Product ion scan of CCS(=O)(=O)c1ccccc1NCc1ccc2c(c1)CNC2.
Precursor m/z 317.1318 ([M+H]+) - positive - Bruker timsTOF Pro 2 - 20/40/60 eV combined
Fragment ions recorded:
91.055:3 103.055:3 105.071:6 117.058:41 130.066:5 131.074:8 132.082:100 317.133:12
